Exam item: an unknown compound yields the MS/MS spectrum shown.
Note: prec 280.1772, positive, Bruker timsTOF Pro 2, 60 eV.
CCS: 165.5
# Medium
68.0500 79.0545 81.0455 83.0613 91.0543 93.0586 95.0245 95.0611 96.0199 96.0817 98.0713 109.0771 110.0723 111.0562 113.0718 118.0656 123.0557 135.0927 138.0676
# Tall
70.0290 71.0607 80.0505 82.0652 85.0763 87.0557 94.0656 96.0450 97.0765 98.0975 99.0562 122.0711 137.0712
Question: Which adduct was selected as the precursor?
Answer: [M+H]+
Question: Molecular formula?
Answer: C13H21N5O2
Question: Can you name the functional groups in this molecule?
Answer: amide, lactam, piperazine
Question: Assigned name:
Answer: 4-(1-ethyl-1H-1,2,3-triazole-5-carbonyl)-3-(2-methylpropyl)piperazin-2-one
Question: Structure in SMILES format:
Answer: CCn1nncc1C(=O)N1CCNC(=O)C1CC(C)C
